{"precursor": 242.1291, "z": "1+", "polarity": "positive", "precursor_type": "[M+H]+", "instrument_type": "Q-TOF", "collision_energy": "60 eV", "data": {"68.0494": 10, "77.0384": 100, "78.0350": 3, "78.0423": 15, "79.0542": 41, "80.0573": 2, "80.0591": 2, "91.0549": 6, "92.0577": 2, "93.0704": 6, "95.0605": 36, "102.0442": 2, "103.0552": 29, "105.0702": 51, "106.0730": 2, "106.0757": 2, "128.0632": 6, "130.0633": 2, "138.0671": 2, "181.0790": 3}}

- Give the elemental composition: C14H15N3O
- Candidate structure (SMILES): Cc1cccc(CNC(=O)c2cnc(C)cn2)c1
